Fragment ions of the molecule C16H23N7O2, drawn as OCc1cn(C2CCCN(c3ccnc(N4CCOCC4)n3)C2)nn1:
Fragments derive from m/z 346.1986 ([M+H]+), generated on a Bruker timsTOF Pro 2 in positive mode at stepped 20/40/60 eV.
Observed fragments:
346.199 88 C16H24N7O2+
318.193 15
247.155 100 C13H19N4O+
219.124 12 C11H15N4O+
203.130 17 C11H15N4+
193.109 12 C9H13N4O+
175.098 18 C9H11N4+
149.083 9 C7H9N4+
CCS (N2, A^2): 175.8
